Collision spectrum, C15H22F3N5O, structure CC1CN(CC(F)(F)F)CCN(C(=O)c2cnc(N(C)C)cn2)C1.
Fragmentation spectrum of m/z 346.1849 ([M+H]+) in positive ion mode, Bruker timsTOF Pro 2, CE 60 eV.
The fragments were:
strong (>30%): 80.0374 [C4H4N2+] 95.0608
medium (5-30%): 122.0717 [C6H8N3+]
weak (<5%): 150.0667 [C7H8N3O+]
Ion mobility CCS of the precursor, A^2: 174.7
